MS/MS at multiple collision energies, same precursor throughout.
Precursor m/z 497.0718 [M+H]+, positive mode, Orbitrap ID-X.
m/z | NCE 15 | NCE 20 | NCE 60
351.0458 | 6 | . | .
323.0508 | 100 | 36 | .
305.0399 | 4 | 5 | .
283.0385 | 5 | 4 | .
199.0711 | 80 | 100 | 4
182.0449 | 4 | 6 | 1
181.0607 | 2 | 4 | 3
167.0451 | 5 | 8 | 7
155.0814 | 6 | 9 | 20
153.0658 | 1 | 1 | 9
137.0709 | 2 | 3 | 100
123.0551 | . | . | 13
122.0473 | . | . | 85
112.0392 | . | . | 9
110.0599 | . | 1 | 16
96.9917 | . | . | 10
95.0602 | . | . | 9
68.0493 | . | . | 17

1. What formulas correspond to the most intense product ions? 323.0508 C11H13F2N2O5S+, 199.0711 C6H13F2N2OS+
2. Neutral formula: C15H18F2N6O7S2
3. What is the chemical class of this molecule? Carboxylic acids and derivatives / Amino acids, peptides, and analogues
4. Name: Flomoxef
5. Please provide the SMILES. COC1(NC(=O)CSC(F)F)C(=O)N2C(C(=O)O)=C(CSc3nnnn3CCO)COC21
